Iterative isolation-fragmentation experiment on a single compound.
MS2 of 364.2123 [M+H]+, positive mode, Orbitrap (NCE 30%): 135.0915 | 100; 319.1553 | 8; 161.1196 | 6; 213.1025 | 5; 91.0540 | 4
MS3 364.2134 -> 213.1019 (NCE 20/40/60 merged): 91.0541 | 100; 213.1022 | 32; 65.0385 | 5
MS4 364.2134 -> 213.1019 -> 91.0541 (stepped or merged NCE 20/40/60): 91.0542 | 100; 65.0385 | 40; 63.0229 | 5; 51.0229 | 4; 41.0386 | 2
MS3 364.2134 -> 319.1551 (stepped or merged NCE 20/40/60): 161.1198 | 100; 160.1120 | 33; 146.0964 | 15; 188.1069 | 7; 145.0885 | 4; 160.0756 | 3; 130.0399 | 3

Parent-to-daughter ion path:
C21H26N5O+ -(C8H13N3)-> C13H13N2O+ -(C6H6N2O)-> C7H7+
C21H26N5O+ -(C2H7N)-> C19H19N4O+
FORMULA: C21H25N5O
SMILES: CCc1c(C(=O)NC2CCCc3nn(C)cc32)cnn1Cc1ccccc1
